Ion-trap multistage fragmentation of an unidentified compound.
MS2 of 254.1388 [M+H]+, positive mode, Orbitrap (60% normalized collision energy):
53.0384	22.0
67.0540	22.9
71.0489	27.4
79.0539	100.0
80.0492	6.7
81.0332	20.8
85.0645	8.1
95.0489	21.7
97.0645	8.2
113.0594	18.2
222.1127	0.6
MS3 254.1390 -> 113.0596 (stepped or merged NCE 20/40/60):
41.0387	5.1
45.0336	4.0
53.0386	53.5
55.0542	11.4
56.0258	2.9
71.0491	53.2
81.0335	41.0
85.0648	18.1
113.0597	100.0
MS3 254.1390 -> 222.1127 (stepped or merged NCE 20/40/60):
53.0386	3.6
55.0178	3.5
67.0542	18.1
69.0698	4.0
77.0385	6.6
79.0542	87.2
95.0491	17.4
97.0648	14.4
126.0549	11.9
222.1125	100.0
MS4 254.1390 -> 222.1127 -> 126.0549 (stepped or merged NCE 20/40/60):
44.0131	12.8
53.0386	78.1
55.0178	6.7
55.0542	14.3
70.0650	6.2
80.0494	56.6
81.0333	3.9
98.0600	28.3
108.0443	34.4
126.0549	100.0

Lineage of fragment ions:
C13H20NO4+ -(C7H11NO2)-> C6H9O2+
C13H20NO4+ -(CH4O)-> C12H16NO3+ -(C6H8O)-> C6H8NO2+
Q: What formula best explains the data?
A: C13H19NO4
Q: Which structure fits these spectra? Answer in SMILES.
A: COC(=O)C1CCC1C(=O)NC1CC2CCC1O2
